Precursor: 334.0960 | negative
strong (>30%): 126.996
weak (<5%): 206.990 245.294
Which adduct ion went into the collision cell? [M-H]-. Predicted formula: C16H18ClN3O3. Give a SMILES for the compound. Cn1nccc1C1OCCC1NC(=O)COc1ccc(Cl)cc1. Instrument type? Bruker timsTOF Pro 2. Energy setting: 40 eV. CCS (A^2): 188.5.
